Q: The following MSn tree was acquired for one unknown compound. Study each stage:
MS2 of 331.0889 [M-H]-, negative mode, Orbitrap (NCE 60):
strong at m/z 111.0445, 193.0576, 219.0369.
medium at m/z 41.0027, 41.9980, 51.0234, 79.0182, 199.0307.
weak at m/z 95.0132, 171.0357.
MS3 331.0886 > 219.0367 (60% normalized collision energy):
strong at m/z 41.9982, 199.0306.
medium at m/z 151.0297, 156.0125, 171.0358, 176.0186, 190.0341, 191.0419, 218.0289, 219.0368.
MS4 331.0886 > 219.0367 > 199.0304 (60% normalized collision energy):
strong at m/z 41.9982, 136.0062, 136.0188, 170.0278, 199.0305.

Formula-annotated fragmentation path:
C17H13F2N2O3- -(C3H9FO3)-> C14H4FN2- -(FH)-> C14H3N2-
Molecular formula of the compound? C17H14F2N2O3
In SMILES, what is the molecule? COCc1ccc(C(=O)Nc2cc(C)nc3c(F)cc(F)cc23)o1
